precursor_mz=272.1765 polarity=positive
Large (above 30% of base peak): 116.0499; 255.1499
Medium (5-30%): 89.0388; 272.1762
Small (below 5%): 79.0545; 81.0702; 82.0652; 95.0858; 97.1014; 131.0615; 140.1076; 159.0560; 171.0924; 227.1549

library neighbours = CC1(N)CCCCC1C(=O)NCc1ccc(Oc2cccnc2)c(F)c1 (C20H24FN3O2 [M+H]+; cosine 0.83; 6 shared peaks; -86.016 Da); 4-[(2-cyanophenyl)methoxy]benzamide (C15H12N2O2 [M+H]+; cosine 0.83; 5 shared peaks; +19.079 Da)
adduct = [M+H]+
formula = C16H21N3O
smiles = N#Cc1cccc(CNC2CCCCCC2C(N)=O)c1
instrument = Bruker timsTOF Pro 2
collision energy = 20/40/60 eV combined
ccs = 170.2
